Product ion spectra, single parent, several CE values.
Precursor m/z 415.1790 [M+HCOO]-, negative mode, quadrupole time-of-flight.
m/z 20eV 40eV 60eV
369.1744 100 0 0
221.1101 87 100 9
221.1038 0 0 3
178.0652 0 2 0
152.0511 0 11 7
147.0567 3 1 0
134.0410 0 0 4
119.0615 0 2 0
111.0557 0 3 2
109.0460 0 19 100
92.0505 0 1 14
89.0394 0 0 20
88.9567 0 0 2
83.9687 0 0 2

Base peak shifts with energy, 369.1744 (C20H22FN4O2-) first, then 109.0460 (C7H6F-) at the top of the ramp.
Q: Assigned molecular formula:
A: C20H23FN4O2
Q: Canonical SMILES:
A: Cc1ccc(C(=O)N2CCN(C(=O)NCc3ccncc3C)CC2)cc1F
